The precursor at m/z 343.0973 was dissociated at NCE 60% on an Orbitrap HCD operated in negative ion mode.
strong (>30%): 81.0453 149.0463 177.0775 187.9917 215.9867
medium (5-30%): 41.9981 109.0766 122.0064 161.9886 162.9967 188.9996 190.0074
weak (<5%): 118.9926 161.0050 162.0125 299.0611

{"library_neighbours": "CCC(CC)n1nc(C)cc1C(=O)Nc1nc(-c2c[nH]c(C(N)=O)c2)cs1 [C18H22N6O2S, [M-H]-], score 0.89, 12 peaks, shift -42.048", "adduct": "[M-H]-", "candidate_formulas": "C10H17ClN10S (-0.3 ppm), C11H21FN2O7S (-2.2 ppm), C15H16N6O2S (-2.8 ppm), C17H19F3O2S (-3.5 ppm), C15H18F6S (+3.6 ppm); 48 CHNOPSFCl formulas within 5 ppm", "formula": "C15H16N6O2S", "smiles": "CCn1nc(C)cc1C(=O)Nc1nc(-c2c[nH]c(C(N)=O)c2)cs1"}
